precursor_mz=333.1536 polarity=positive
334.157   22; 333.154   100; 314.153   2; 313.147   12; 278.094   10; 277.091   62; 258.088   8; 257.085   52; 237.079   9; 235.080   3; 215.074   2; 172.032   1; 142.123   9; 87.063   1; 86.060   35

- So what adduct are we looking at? [M+H]+
- Best-fit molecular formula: C14H19F3N4O2
- What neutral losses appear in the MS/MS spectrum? FH (hydrogen fluoride) to 313.147
- SMILES: Cn1cc(NC(=O)N2CCOCC2CC2CC2)c(C(F)(F)F)n1
- Instrument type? Bruker timsTOF Pro 2
- CE: 20 eV
- CCS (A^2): 168.7
